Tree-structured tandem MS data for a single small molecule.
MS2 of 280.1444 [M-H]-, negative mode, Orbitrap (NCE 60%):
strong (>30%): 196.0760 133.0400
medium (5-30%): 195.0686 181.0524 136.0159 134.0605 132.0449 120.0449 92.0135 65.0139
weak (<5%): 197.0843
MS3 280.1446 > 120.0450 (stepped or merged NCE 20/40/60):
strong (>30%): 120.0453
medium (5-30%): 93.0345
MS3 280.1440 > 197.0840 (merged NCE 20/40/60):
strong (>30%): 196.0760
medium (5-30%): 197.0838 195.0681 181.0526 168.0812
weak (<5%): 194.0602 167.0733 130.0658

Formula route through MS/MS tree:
C17H18N3O- -(C10H12N2)-> C7H6NO-
C17H18N3O- -(C4H7N2)-> C13H11NO-
- Formula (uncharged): C17H19N3O
- So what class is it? Amines
- Give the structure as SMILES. Cc1ccc(N(CC2=NCCN2)c2cccc(O)c2)cc1
- Compound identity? phentolamine
